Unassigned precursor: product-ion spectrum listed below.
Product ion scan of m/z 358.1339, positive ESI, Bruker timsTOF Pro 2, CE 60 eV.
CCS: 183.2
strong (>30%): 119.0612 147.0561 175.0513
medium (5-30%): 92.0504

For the [M+H]+ case the neutral comes to 358.1339 - 1.0073 = 357.1266 Da.
Even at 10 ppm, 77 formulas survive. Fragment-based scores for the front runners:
C18H25Cl2NO2 +1.1 ppm, 100%
C17H19N5O2S +1.9 ppm, 100%
C13H19N5O7 -5.1 ppm, 100%
Fragment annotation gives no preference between C17H19N5O2S and C13H19N5O7; C17H19N5O2S is the formula (+1.9 ppm, RDBE 11).
MS2 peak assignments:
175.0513 C9H7N2O2+, loss of C8H13N3S
147.0561 C8H7N2O+, loss of C9H13N3OS
119.0612 C7H7N2+, loss of C10H13N3O2S
92.0504 C6H6N+, loss of C11H14N4O2S
Fragment-to-structure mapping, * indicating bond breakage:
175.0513 *C(=O)c1ccc2c(c1)[nH]c(=O)n2C
147.0561 *c1ccc2c(c1)[nH]c(=O)n2C
Record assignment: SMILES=Cn1c(=O)[nH]c2cc(C(=O)N3CCCN(c4nccs4)CC3)ccc21; formula=C17H19N5O2S
